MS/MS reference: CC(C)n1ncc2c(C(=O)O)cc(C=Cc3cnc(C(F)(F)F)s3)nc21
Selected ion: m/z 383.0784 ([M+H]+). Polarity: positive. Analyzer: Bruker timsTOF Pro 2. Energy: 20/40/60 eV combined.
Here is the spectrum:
mz,intensity
188.0280,17
202.0500,14
232.0178,13
246.0332,34
271.0286,13
277.0537,13
341.0320,100
383.0796,100
CCS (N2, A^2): 192.9
